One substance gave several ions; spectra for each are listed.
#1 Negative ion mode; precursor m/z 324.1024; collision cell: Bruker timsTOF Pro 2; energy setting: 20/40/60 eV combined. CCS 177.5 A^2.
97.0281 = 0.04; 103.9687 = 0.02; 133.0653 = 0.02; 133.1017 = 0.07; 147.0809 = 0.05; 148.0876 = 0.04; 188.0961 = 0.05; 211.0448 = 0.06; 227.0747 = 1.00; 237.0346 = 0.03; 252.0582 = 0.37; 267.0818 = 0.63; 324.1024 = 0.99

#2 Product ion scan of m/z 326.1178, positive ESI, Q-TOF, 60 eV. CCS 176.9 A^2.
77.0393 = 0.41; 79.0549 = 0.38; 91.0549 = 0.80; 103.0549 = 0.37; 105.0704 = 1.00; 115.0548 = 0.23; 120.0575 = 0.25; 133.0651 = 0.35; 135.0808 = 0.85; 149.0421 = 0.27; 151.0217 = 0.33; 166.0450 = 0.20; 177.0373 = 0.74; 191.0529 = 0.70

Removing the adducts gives 325.1097 from 324.1024 as [M-H]-, 325.1105 from 326.1178 as [M+H]+.
Question: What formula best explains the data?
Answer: C14H19N3O4S
Question: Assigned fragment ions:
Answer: from the [M+H]+ precursor, 191.0529 C11H11OS+; 177.0373 C10H9OS+; 105.0704 C8H9+; 91.0549 C7H7+; 77.0393 C6H5+
Question: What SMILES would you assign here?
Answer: COc1cc(C(C)C)c(S(=O)(=O)Nc2nnc(C)o2)cc1C
